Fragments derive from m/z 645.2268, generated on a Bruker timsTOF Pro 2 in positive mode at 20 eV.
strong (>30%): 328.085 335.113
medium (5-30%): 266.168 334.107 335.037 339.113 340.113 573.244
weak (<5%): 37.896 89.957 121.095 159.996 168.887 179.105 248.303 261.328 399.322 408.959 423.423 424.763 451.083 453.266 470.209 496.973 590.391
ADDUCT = [2M+Na]+
FORMULA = C15H21NO4S
SMILES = Cc1ccc(CCCC(=O)NC2(C(=O)O)CCOCC2)s1
